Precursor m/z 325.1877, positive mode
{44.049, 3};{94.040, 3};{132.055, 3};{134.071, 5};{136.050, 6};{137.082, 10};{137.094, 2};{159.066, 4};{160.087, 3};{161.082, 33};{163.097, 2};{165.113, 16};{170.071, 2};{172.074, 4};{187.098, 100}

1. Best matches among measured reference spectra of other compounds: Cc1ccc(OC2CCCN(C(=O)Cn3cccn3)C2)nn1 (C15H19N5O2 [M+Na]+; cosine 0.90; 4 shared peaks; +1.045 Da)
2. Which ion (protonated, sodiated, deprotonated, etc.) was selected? [M+H]+
3. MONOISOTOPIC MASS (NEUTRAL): 324.1811
4. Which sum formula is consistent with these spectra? C16H20N8
5. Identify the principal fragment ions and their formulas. 187.098 C10H11N4+; 165.113 C8H13N4+; 161.082 C8H9N4+; 137.082 C6H9N4+; 134.071 C7H8N3+
6. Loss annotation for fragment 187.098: C6H10N4
7. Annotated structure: CCNc1nccc(N2CCN(c3nccn4nccc34)CC2)n1
8. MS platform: Orbitrap ID-X
9. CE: NCE 60
